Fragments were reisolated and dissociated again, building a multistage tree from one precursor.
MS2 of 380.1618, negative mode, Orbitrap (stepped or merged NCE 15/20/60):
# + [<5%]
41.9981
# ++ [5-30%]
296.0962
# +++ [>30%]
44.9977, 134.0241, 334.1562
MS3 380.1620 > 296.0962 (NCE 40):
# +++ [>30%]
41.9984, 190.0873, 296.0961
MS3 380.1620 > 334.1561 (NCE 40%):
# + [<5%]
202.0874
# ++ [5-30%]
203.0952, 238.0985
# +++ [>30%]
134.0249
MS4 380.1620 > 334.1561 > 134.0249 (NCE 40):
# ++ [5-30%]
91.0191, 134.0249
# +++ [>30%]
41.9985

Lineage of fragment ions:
C21H22N3O4- -(CH2O2)-> C20H20N3O2- -(C13H16N2)-> C7H4NO2-
Ion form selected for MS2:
[M+HCOO]-
Empirical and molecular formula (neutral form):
C20H21N3O2
What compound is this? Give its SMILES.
C1CCCC1C(=O)Nc1cccc(OCc2cn3ccccc3n2)c1
